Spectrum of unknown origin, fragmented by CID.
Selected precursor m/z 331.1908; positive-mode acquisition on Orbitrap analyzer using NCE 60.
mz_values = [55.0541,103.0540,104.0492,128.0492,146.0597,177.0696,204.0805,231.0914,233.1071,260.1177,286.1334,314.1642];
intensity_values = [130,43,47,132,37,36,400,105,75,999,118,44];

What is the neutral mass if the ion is [M+H]+? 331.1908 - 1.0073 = 330.1835 Da.
The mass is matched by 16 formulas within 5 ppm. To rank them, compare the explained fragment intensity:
C21H22N4 -2.8 ppm, 98%
C11H20F2N10 -1.6 ppm, 92%
C13H23F5N4 -2.3 ppm, 88%
C13H26N6O2S -0.8 ppm, 64%
Scoring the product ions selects C21H22N4 (mass error -2.8 ppm, RDBE 13).
Consistent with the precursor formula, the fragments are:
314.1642 C21H20N3+, loss of ammonia (H3N)
286.1334 C19H16N3+, loss of C2H7N
260.1177 C17H14N3+, loss of C4H9N
233.1071 C16H13N2+, loss of C5H10N2
231.0914 C16H11N2+, loss of C5H12N2
55.0541 C4H7+, loss of C17H16N4
Fragmentation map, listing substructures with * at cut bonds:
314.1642 *C1CCN(c2cnc(-c3ccccc3)c(-c3ccccc3)n2)CC1
233.1071 *c1cnc(-c2ccccc2)c(-c2ccccc2)n1
231.0914 *c1cnc(-c2ccccc2)c(-c2ccccc2)n1
Conclusion: 1-(5,6-DIPHENYLPYRAZIN-2-YL)PIPERIDIN-4-AMINE, C21H22N4, NC1CCN(c2cnc(-c3ccccc3)c(-c3ccccc3)n2)CC1.
